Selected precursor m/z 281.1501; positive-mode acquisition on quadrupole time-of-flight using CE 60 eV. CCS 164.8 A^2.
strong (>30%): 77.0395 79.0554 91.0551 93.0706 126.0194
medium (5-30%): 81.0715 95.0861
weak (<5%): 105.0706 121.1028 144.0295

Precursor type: [M+H]+
Molecular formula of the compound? C14H20N2O4
Label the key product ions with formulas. 126.0194 C5H4NO3+, 79.0554 C6H7+, 77.0395 C6H5+
Present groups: amide, alcohol
Inferred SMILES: O=C(NC1CCOC12CCCCC2)c1cc(CO)on1
Which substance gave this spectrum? 5-(hydroxymethyl)-N-{1-oxaspiro[4.5]decan-4-yl}-1,2-oxazole-3-carboxamide
